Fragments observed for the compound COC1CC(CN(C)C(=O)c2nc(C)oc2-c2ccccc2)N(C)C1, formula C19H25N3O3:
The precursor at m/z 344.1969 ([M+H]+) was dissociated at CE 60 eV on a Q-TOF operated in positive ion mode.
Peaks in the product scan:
[68.050=11; 77.039=33; 79.055=11; 80.050=27; 81.057=40; 82.065=31; 84.081=17; 85.065=10; 94.065=39; 96.081=100; 98.060=8; 100.076=11; 103.054=32; 105.034=99; 113.084=7; 128.107=52; 130.065=47; 158.060=15; 186.056=14]
CCS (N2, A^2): 181.2
